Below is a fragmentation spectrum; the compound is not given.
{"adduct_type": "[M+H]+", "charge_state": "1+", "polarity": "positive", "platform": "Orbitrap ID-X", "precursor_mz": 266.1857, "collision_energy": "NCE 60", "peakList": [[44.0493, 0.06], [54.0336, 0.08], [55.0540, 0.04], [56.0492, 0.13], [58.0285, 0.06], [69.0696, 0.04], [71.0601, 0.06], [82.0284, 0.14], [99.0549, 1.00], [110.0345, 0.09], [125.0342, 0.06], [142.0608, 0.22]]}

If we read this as [M+H]+, the neutral should be 266.1857 - 1.0073 = 265.1784 Da.
The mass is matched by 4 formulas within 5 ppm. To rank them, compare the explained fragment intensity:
C14H23N3O2 -2.3 ppm, 100%
C7H20FN9O +3.5 ppm, 75%
C9H24ClN7 +1.0 ppm, 21%
C7H20FN9O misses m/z 142.0608; C14H23N3O2 gets it as C5H8N3O2+.
C14H23N3O2 explains the most fragment signal, so it is taken as the formula (-2.3 ppm, 5 rings plus double bonds).
Annotated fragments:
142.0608 C5H8N3O2+, loss of C9H16
125.0342 C5H5N2O2+, loss of C9H19N
110.0345 C4H4N3O+, loss of C10H20O
99.0549 C4H7N2O+, loss of C10H17NO
82.0284 C4H4NO+, loss of C10H20N2O
71.0601 C3H7N2+, loss of C11H17NO2
69.0696 C5H9+, loss of C9H15N3O2
56.0492 C3H6N+, loss of C11H18N2O2
54.0336 C3H4N+, loss of C11H20N2O2
With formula C14H23N3O2, the structure that explains the spectrum is C(CC)(NC(=O)c1cc(=O)[nH]n1C)C1CCCCC1.
